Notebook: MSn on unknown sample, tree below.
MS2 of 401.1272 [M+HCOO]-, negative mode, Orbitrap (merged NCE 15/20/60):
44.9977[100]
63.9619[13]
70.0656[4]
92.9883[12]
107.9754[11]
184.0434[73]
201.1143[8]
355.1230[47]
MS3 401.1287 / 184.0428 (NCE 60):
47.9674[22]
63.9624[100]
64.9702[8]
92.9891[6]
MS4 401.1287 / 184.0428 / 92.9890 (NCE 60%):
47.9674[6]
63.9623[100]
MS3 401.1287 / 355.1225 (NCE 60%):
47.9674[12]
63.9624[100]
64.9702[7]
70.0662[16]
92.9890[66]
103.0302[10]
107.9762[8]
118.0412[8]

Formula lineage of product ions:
C19H21N4O4S-, minus C11H11N3O2 gives C8H10NO2S-, minus C7H7 gives CH3NO2S-
C19H21N4O4S-, minus CH2O2 gives C18H19N4O2S-
What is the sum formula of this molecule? C18H20N4O2S
Annotation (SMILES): CN(C1CCN(c2ccc(C#N)nc2)C1)S(=O)(=O)Cc1ccccc1
Can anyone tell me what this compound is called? N-[1-(6-cyanopyridin-3-yl)pyrrolidin-3-yl]-N-methyl-1-phenylmethanesulfonamide
